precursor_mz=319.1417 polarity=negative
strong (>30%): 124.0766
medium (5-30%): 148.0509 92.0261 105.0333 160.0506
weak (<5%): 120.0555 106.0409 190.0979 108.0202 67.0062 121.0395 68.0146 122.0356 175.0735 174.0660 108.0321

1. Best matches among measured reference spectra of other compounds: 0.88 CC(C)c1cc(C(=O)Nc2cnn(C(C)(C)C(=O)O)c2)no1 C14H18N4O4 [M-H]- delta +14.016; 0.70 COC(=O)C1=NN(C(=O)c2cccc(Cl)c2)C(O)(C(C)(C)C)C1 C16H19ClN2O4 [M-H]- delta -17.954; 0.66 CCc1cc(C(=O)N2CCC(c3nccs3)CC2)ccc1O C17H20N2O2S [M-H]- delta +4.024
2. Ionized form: [M-H]-
3. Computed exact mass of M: 320.1485
4. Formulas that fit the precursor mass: C15H20N4O4 (+1.6 ppm), C13H22F2N4OS (+2.3 ppm), C15H20F4N2O (-6.9 ppm), C14H23F2N2O2P (+7.7 ppm); 30 CHNOPSFCl formulas within 10 ppm
5. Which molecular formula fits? C15H20N4O4
6. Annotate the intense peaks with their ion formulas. 160.0506 C8H6N3O-, 148.0509 C7H6N3O-, 124.0766 C7H10NO-, 120.0555 C6H6N3-, 106.0409 C5H4N3-, 105.0333 C7H5O-, 92.0261 C4H2N3-
7. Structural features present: carboxylic acid; amide; pyrazole
8. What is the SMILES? o1nc(C(=O)Nc2cnn(C(C)(C)C(=O)O)c2)cc1C(C)(C)C
9. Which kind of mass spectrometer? Bruker timsTOF Pro 2
10. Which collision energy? 60 eV
11. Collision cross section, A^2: 175.7
